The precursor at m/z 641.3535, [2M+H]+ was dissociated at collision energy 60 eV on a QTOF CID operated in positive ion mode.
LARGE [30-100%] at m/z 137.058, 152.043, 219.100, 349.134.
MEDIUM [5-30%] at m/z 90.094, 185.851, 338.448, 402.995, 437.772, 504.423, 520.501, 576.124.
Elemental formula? C17H24N2O4
Major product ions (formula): 219.100 C13H15O3+; 137.058 C8H9O2+
What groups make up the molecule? amide, methoxy, benzene ring
Compound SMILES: COc1ccc(C(=O)N(C)CCC(N)=O)c(OC2CCCC2)c1
Compound: 3-{1-[2-(cyclopentyloxy)-4-methoxyphenyl]-N-methylformamido}propanamide
